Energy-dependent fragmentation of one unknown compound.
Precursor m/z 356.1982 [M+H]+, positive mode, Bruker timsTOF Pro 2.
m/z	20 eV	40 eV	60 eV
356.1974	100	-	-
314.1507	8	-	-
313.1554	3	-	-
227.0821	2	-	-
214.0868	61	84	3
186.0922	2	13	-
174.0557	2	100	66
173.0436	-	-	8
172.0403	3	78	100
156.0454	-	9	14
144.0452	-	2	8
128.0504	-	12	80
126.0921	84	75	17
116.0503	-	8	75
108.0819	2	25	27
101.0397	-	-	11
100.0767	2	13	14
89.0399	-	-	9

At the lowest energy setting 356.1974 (C20H26N3O3+) is the base peak; at the highest, 172.0403 (C10H6NO2+) is.
Molecular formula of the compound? C20H25N3O3. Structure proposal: CCCOc1nc2ccccc2cc1C(=O)N1CC(N2CCC(O)C2)C1.
